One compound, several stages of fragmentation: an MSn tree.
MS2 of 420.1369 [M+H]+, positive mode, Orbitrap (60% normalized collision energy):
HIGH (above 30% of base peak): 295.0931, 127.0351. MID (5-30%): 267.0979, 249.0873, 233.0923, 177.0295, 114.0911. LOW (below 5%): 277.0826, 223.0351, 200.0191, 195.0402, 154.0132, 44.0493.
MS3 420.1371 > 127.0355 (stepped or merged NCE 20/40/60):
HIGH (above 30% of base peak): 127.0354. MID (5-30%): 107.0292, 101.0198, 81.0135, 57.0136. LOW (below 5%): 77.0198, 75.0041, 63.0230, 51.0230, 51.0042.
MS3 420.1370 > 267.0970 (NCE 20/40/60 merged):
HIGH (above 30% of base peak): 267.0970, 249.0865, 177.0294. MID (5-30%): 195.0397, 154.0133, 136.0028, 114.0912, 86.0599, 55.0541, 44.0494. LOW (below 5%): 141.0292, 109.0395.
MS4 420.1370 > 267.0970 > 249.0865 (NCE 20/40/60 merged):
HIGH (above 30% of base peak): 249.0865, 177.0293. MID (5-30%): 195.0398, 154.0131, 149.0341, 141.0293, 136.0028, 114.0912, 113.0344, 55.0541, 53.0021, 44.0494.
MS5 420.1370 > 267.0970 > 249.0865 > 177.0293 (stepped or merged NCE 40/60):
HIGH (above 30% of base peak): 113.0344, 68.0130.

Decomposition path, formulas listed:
C20H20F2N3O5+ -(C13H15N3O5)-> C7H5F2+
Q: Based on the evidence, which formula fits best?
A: C20H19F2N3O5
Q: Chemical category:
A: Pyridines and derivatives / Pyridinecarboxylic acids and derivatives
Q: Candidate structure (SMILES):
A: CC1CCOC2Cn3cc(C(=O)NCc4ccc(F)cc4F)c(=O)c(O)c3C(=O)N12
Q: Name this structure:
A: Dolutegravir
